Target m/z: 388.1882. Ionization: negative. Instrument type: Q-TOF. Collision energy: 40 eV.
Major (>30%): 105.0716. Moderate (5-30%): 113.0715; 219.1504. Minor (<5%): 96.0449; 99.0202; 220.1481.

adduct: [M+HCOO]-
candidate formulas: C19H25N3O3 (+1.2 ppm), C13H27F2N3O5 (-5.5 ppm), C19H25F4N (-6.7 ppm); 38 CHNOPSFCl formulas within 10 ppm
formula: C19H25N3O3
smiles: Cc1ccccc1CC(C)(C)NC(=O)CNC(=O)NCc1ccco1
